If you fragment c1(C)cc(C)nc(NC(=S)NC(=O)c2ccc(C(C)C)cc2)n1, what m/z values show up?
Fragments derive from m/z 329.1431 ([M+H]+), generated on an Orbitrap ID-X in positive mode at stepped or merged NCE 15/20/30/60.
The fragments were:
       M/Z        int Annotation
================================
   91.0539         20      C7H7+
  117.0696          3      C9H9+
  125.0707         26
  137.0958          4
  147.0802        100   C10H11O+
  164.1070          3  C10H14NO+
  166.0433         65   C7H8N3S+
  329.1430         46 C17H21N4OS+
